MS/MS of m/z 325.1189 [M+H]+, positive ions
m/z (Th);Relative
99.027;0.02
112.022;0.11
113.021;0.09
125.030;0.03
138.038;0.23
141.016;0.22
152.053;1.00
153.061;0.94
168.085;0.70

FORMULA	C16H18F2N2OS
PRECURSOR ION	C16H19F2N2OS+
FRAGMENTS	153.061 C8H11NS+; 113.021 C6H3F2+
GROUPS	amide; benzene ring; thiazole; aryl fluoride
SMILES	CC(C)(C)c1csc(CCNC(=O)c2c(F)cccc2F)n1
INSTRUMENT	Bruker timsTOF Pro 2
COLLISION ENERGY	60 eV
CCS	170.9
